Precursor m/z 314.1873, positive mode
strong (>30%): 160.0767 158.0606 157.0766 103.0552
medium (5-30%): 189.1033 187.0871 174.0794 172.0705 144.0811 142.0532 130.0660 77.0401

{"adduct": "[M+H]+", "formula": "C18H23N3O2", "fragments": "189.1033 C11H13N2O+, 187.0871 C11H11N2O+, 174.0794 C10H10N2O+, 158.0606 C10H8NO+, 157.0766 C10H9N2+", "groups": "amide, benzene ring, pyrimidine", "smiles": "CCc1ccc2nc(CC(=O)NC3CCCCC3)[nH]c(=O)c2c1", "name": "N-cyclohexyl-2-(6-ethyl-4-oxo-3,4-dihydroquinazolin-2-yl)acetamide", "instrument": "Bruker timsTOF Pro 2", "collision_energy": "60 eV", "ccs": "184.9"}
